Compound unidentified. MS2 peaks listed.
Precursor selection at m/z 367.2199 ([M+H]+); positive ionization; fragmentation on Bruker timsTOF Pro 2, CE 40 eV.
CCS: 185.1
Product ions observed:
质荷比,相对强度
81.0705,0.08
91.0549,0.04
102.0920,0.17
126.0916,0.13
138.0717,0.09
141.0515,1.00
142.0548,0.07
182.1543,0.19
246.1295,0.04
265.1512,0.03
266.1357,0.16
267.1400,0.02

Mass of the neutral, [M+H]+ basis: 367.2199 - 1.0073 = 366.2126 Da
Accurate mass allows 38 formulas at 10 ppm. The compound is C20H28F2N2O2 (+2.0 ppm, 7 rings plus double bonds).
Diagnostic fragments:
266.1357 C15H18F2NO+, loss of C5H11NO
182.1543 C11H20NO+, loss of C9H9F2NO
141.0515 C8H7F2+, loss of C12H22N2O2
138.0717 C8H9FN+, loss of C12H20FNO2
126.0916 C7H12NO+, loss of C13H17F2NO
102.0920 C5H12NO+, loss of C15H17F2NO
81.0705 C6H9+, loss of C14H20F2N2O2
Best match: N-{[4-(difluoromethyl)phenyl]methyl}-4-(2,2-dimethylpropanamido)cyclohexane-1-carboxamide (C20H28F2N2O2), SMILES CC(C)(C)C(=O)NC1CCC(C(=O)NCc2ccc(C(F)F)cc2)CC1
